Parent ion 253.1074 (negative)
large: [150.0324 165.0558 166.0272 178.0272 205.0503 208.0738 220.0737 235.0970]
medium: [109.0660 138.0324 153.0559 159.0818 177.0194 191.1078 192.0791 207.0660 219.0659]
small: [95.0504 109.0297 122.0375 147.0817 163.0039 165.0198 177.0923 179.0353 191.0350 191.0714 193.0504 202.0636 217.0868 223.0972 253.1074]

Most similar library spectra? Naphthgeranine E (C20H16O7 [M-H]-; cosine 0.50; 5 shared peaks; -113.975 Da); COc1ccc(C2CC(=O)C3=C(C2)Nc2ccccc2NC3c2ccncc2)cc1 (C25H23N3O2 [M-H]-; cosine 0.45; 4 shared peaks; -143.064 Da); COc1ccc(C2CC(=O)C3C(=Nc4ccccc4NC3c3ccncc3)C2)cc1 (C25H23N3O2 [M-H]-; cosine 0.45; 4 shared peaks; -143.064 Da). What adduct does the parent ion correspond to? [M-H]-. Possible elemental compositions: C11H20F2O2S (-2.1 ppm), C7H11FN10 (-2.1 ppm), C13H18O5 (-2.9 ppm); 7 CHNOPSFCl formulas within 5 ppm. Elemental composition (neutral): C13H18O5. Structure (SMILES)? CCCC(=O)c1c(OC)cc(O)c(CCO)c1O. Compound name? Phomalone. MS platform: Orbitrap ID-X. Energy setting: NCE 45%.
